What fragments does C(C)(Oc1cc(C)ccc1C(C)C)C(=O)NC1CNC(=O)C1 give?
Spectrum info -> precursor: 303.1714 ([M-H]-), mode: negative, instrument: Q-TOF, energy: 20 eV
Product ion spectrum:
148.1133[10%] 149.0976[100%] 153.0674[6%] 220.1347[65%] 231.1512[21%] 303.1712[32%]
CCS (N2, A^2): 178.2
